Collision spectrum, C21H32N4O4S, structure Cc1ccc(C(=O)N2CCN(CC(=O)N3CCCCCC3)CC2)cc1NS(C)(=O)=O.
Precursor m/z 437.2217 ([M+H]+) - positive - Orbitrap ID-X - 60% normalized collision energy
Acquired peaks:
105.0574:214[C7H7N+] 122.0601:57[C7H8NO+] 133.0523:183[C8H7NO+] 176.0947:47[C10H12N2O+] 212.0379:999[C9H10NO3S+] 255.0802:23
